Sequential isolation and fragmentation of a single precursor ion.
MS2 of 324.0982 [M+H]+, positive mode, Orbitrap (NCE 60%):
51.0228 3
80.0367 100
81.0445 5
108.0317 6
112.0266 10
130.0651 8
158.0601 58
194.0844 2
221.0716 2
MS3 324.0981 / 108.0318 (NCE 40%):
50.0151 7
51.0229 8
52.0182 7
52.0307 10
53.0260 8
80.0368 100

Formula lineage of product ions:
C17H14N3O4+, minus C12H10NO3 gives C5H4N2O+
formula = C17H13N3O4
smiles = O=C(O)COc1ccc(NC(=O)c2ccnnc2)c2ccccc12
